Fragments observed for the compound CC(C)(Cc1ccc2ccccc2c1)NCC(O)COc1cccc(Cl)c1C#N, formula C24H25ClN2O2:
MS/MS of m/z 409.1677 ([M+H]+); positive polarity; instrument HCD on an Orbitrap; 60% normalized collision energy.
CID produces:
abundant: 141.0699 [C11H9+] | less abundant: 56.0493 [C3H6N+],154.0055 [C7H5ClNO+],155.0857,55.0541 [C4H7+] | low abundance: 183.1175 [C14H15+]
